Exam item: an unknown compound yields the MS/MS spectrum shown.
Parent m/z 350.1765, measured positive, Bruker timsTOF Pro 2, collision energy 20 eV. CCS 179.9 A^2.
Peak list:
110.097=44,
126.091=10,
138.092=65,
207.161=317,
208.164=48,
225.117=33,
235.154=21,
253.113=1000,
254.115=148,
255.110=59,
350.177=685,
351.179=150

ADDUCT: [M+H]+
FORMULA: C15H23N7OS
SMILES: Cc1nc(C)n(CC2CCCCN2CC(=O)Nc2nnc(C)s2)n1
